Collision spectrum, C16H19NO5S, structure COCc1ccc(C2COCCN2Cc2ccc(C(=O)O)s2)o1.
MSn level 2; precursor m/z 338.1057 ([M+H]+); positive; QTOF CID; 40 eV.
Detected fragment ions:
strong (>30%): 141.001
medium (5-30%): 113.006 142.998
weak (<5%): 97.011 107.049 123.045
